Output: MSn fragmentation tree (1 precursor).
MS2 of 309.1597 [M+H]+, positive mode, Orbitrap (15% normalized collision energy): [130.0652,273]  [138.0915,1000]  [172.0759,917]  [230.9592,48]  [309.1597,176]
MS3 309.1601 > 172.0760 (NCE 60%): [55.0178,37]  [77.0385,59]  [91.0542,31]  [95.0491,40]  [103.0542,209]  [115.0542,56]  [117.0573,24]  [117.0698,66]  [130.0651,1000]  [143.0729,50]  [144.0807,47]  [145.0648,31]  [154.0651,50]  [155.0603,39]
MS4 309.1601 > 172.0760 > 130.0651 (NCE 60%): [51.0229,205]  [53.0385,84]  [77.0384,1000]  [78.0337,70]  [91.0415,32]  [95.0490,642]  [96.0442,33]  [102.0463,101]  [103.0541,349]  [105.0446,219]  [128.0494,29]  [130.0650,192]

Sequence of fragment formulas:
C19H21N2O2+ -(C8H11NO)-> C11H10NO+ -(C2H2O)-> C9H8N+
{"formula": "C19H20N2O2", "smiles": "COc1ccc(C)cc1NC(=O)CCc1cccc2[nH]ccc12", "name": "3-(1H-INDOL-4-YL)-N-(2-METHOXY-5-METHYLPHENYL)PROPANAMIDE"}
